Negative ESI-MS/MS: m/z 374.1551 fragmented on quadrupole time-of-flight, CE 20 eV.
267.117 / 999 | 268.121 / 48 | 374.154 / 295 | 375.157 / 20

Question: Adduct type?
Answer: [M-H]-
Question: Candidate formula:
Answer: C19H25N3O3S
Question: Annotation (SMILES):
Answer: Cc1ccc(S(=O)(=O)NCC2CCCN(Cc3ncccc3O)C2)cc1
Question: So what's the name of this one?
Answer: N-({1-[(3-hydroxypyridin-2-yl)methyl]piperidin-3-yl}methyl)-4-methylbenzene-1-sulfonamide
